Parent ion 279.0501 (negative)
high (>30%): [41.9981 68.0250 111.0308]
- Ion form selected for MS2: [M+Cl]-
- Neutral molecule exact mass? 244.0808
- Possible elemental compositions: C8H12N4O5 (-0.3 ppm), C14H10F2N2 (-2.1 ppm), C8H18ClFN2OS (-2.2 ppm), C9H16N4S2 (-3.9 ppm), C10H19Cl2FO (+4.1 ppm); 9 CHNOPSFCl formulas within 5 ppm
- what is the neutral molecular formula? C8H12N4O5
- Fragment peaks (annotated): 111.0308 C3H3N4O-; 68.0250 C2H2N3-; 41.9981 CNO-
- Chemical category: Triazole ribonucleosides and ribonucleotides
- functional_groups: amide, alcohol
- Annotated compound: ribavirin
- Compound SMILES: O1C(CO)C(O)C(O)C1n1cnc(C(N)=O)n1
- Which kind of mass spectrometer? Orbitrap ID-X
- Energy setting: NCE 60
